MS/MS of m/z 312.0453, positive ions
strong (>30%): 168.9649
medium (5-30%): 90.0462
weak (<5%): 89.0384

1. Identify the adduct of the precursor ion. [M+H]+
2. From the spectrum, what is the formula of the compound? C11H14BrN5O
3. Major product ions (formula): 168.9649 C7H6Br+, 90.0462 C7H6+, 89.0384 C7H5+
4. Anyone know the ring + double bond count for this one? 7
5. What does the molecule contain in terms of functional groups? alcohol; secondary amine; benzene ring; aryl bromide
6. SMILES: Cn1nnc(C(O)CNCc2ccc(Br)cc2)n1
7. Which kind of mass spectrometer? Orbitrap ID-X
8. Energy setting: NCE 60%
